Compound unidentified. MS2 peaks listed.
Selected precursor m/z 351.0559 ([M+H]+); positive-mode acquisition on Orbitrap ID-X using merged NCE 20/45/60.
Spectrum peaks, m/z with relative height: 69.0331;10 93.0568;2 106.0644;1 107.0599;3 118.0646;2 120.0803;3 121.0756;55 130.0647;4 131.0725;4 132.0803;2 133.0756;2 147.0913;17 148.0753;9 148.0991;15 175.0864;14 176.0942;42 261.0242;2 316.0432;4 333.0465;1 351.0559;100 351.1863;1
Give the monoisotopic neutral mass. 350.0492. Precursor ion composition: C16H16ClN2O3S+. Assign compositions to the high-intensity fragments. 176.0942 C10H12N2O+, 147.0913 C9H11N2+, 121.0756 C7H9N2+. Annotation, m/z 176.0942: C10H12N2O+. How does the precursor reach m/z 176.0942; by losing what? C6H4ClO2S. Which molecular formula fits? C16H15ClN2O3S. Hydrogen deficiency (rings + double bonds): 10. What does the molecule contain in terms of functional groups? lactam, aniline nitrogen, sulfonamide, benzene ring, aryl chloride. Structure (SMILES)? O=C1CCCN1c1cccc(NS(=O)(=O)c2cccc(Cl)c2)c1.
